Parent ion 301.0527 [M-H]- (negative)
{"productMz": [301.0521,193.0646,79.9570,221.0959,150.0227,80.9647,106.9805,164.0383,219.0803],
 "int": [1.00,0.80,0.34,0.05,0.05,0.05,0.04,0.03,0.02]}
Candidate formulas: C8H13ClF2N4O4 (+2.1 ppm), C8H18N2O6S2 (-2.2 ppm), C9H9ClF2N8 (-2.3 ppm), C12H16ClN2O3P (+4.2 ppm); 33 CHNOPSFCl formulas within 5 ppm. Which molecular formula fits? C8H18N2O6S2. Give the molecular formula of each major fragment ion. 221.0959 C8H17N2O3S-; 193.0646 C6H13N2O3S-; 150.0227 C4H8NO3S-; 80.9647 HO3S-; 79.9570 O3S-. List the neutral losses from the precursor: O3S (sulfur trioxide) to 221.0959. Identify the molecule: PIPES. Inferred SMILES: O=S(=O)(O)CCN1CCN(CCS(=O)(=O)O)CC1. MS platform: Orbitrap ID-X. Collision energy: merged NCE 20/45/60.
